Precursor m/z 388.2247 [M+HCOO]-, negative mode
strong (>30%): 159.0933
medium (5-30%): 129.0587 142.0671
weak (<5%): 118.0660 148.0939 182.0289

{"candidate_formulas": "C13H29N9S (-0.5 ppm), C20H29N3O2 (+1.5 ppm), C19H34ClNO2 (-3.8 ppm); 21 CHNOPSFCl formulas within 10 ppm", "formula": "C20H29N3O2", "fragments": "159.0933 C10H11N2-, 142.0671 C10H8N-, 129.0587 C9H7N-, 118.0660 C8H8N-", "smiles": "CC(O)(CNC(=O)NCCc1c[nH]c2ccccc12)C1CCCCC1", "instrument": "Bruker timsTOF Pro 2", "collision_energy": "60 eV", "ccs": "193.5"}
